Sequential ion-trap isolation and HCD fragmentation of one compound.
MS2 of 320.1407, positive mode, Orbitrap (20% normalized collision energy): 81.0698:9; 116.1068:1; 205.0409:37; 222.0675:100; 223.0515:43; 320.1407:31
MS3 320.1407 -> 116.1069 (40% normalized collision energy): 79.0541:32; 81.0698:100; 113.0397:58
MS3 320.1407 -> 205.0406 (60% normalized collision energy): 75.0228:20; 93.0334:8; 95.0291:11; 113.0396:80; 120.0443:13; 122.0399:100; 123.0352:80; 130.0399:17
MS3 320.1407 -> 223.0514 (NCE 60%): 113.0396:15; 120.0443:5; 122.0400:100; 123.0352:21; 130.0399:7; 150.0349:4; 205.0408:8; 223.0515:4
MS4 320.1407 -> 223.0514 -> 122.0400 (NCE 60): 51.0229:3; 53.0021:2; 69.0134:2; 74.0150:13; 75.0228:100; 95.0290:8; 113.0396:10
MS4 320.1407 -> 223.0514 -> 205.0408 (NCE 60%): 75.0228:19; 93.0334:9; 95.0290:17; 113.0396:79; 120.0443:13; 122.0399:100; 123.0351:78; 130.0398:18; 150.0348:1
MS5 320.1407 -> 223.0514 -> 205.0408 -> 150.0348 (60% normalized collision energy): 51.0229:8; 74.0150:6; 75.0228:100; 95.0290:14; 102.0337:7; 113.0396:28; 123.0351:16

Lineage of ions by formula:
C16H19FN3O3+ -(C10H5FN2O2)-> C6H14NO+
C16H19FN3O3+ -(C6H13NO)-> C10H6FN2O2+
{"adduct": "[M+H]+", "formula": "C16H18FN3O3", "smiles": "O=C(NC1CCC(O)CC1)c1nn(-c2ccccc2F)cc1O"}
